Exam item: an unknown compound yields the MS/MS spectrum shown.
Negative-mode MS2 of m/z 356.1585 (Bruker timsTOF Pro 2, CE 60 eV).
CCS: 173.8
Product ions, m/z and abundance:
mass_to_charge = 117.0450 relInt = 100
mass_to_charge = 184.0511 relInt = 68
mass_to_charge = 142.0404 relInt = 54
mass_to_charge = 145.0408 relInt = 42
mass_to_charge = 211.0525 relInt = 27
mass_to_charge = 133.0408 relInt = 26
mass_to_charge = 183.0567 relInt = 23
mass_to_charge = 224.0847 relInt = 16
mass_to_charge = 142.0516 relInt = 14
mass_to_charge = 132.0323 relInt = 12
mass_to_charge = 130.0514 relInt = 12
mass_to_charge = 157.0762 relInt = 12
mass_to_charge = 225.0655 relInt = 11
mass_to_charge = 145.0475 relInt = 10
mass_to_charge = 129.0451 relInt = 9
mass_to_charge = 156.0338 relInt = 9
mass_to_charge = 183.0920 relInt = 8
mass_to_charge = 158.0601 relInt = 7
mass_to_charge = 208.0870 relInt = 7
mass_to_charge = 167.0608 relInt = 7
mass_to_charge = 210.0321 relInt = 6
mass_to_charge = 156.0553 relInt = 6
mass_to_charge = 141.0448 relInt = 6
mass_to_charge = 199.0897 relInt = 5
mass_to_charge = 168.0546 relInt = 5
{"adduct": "[M-H]-", "formula": "C17H22F3N3O2", "smiles": "CC1CN(CC(=O)N(CC(F)(F)F)C(C)C)c2ccccc2NC1=O"}
